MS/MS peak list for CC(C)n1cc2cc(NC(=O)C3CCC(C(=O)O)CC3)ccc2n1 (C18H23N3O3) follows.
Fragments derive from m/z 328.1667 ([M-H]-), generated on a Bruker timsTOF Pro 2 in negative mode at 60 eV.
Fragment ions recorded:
**above 30% of base peak** 131.0489, 158.0365 [C8H4N3O-]
**5-30%** 130.0408 [C7H4N3-]
**below 5%** 102.0349 [C7H4N-]
CCS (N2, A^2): 201.2
